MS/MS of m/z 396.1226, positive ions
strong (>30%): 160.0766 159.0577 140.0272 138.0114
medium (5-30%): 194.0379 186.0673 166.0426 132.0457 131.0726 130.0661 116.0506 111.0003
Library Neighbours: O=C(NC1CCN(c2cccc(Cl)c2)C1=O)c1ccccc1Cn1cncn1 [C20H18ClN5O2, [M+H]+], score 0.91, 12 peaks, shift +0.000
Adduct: [M+H]+
Candidate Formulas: C20H18ClN5O2 (+1.1 ppm), C14H22FN3O7S (-2.3 ppm), C11H26ClN3O8S (+6.1 ppm); 149 CHNOPSFCl formulas within 10 ppm
Formula: C20H18ClN5O2
Precursor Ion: C20H19ClN5O2+
Rdbe: 14
Groups: amide; lactam; benzene ring; aryl chloride
Smiles: c1cc(N2CCC(NC(=O)c3ccccc3Cn3cncn3)C2=O)ccc1Cl
Name: N-[1-(4-chlorophenyl)-2-oxopyrrolidin-3-yl]-2-[(1H-1,2,4-triazol-1-yl)methyl]benzamide
Instrument: Bruker timsTOF Pro 2
Collision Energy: 60 eV
Ccs: 190.5
